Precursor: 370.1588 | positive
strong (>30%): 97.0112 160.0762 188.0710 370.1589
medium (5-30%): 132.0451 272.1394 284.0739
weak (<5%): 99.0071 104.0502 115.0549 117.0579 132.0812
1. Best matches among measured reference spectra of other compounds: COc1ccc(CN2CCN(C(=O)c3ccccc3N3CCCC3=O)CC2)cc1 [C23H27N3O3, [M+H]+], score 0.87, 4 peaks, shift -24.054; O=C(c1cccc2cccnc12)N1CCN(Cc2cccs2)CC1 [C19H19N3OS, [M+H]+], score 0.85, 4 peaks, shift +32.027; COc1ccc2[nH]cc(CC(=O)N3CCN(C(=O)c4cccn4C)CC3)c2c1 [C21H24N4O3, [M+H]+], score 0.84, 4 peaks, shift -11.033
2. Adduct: [M+H]+
3. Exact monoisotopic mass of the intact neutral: 369.1511
4. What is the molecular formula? C20H23N3O2S
5. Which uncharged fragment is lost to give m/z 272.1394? C5H6S
6. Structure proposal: O=C(c1cccc(N2CCCC2=O)c1)N1CCN(Cc2ccsc2)CC1
7. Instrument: Bruker timsTOF Pro 2
8. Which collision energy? stepped 20/40/60 eV
9. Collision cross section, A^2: 190.6
